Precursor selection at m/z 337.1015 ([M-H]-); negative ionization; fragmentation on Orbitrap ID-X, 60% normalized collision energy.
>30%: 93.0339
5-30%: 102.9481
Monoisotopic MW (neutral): 338.1089. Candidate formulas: C19H18N2O2S (-0.4 ppm), C11H22N4O4S2 (+1.6 ppm), C13H23ClF4OS (-1.9 ppm), C14H13F3N6O (-4.5 ppm); 39 CHNOPSFCl formulas within 5 ppm. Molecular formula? C19H18N2O2S. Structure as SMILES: Cc1nc(-c2ccc(NC(=O)C(C)Oc3ccccc3)cc2)cs1.
